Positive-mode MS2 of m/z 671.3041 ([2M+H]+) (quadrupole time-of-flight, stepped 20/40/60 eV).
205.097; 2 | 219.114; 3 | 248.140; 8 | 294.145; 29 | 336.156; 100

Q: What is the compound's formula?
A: C16H21N3O5
Q: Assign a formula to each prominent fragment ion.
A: 336.156 C16H22N3O5+, 294.145 C14H20N3O4+, 248.140 C13H18N3O2+, 219.114 C12H15N2O2+
Q: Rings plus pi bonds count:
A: 8
Q: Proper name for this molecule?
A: 2-(N-{[4-(5-methylpyridine-3-carbonyl)morpholin-2-yl]methyl}acetamido)acetic acid
Q: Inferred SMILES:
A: CC(=O)N(CC(=O)O)CC1CN(C(=O)c2cncc(C)c2)CCO1
